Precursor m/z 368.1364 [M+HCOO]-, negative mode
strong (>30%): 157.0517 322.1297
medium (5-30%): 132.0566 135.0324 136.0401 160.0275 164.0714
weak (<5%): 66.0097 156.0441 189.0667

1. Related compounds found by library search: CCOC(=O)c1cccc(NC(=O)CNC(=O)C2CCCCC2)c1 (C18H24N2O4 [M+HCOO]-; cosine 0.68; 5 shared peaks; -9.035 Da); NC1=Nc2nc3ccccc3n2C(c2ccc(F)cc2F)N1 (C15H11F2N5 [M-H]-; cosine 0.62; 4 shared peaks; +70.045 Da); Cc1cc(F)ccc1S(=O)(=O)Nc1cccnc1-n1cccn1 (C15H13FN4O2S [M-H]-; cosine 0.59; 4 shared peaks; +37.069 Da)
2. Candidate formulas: C17H17N5O2 (-0.1 ppm), C12H20F3N5S (-3.0 ppm), C11H23Cl2N7 (-3.1 ppm), C12H17F4N5O (+3.9 ppm); 17 CHNOPSFCl formulas within 5 ppm
3. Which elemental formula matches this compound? C17H17N5O2
4. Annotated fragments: 322.1297 C17H16N5O2-, 157.0517 C8H5N4-, 132.0566 C7H6N3-
5. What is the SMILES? O(CC)c1cc(C2N=C(N)Nc3nc4ccccc4n32)ccc1O
6. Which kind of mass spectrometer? Orbitrap ID-X, MSn scans merged into one pseudo-MS2
7. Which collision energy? merged NCE 15/20/40/60
